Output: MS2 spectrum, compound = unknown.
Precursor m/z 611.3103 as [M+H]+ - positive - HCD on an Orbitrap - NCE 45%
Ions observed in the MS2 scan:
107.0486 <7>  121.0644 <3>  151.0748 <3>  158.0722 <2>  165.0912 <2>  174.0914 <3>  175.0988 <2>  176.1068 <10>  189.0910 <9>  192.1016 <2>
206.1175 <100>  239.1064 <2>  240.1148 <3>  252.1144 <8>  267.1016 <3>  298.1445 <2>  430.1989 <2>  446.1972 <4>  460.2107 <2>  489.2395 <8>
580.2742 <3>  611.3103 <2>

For [M+H]+ the neutral molecule weighs 611.3103 - 1.0073 = 610.3030.
5 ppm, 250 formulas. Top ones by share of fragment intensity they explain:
C29H45F2N6O2PS 0.0 ppm, 95%
C32H42F4N2O5 +0.1 ppm, 92%
C30H51Cl2F2N2O2P -0.5 ppm, 95%
C37H42N2O6 -2.1 ppm, 98%
Assigned: C37H42N2O6; ppm error -2.1; rings + double bonds 18.
Reading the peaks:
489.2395 C29H33N2O5+, loss of C8H10O
446.1972 C27H28NO5+, loss of C10H15NO
252.1144 C17H16O2+, loss of C20H27N2O4
206.1175 C12H16NO2+, loss of C25H27NO4
189.0910 C12H13O2+, loss of C25H30N2O4
176.1068 C11H14NO+, loss of C26H29NO5
151.0748 C9H11O2+, loss of C28H32N2O4
107.0486 C7H7O+, loss of C30H36N2O5; hydroxybenzyl
Answer: Liensinine; C37H42N2O6; COc1cc2c(cc1OC)C(Cc1ccc(O)c(Oc3cc4c(cc3OC)CCN(C)C4Cc3ccc(O)cc3)c1)N(C)CC2
Chemical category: Isoquinolines and derivatives / Benzylisoquinolines
